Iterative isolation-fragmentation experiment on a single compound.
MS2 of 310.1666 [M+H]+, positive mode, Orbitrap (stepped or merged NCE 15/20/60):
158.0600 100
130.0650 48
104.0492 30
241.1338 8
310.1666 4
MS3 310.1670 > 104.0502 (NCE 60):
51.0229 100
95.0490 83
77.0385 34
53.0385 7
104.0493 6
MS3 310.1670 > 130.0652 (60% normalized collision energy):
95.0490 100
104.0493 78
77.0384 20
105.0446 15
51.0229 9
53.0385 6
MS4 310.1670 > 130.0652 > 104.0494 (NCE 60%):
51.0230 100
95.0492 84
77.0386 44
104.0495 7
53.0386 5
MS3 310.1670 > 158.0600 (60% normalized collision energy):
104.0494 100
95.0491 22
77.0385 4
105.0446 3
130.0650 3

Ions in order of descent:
C17H20N5O+ -(C8H12N4O)-> C9H8N+ -(C2H2)-> C7H6N+
C17H20N5O+ -(C7H12N4)-> C10H8NO+
1. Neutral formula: C17H19N5O
2. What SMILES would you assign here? c1ccc(-c2ncc(CN3CCCC(n4cncn4)C3)o2)cc1
